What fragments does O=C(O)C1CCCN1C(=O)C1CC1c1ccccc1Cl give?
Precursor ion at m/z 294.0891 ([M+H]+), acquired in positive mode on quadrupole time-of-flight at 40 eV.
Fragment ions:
- high [30-100%]: 144.0575
- mid [5-30%]: 116.0641 [C9H8+], 115.0545 [C9H7+], 161.0160 [C10H6Cl+]
- low [0-5%]: 143.0498 [C10H7O+], 179.0264 [C10H8ClO+], 151.0313 [C9H8Cl+], 70.0656 [C4H8N+]
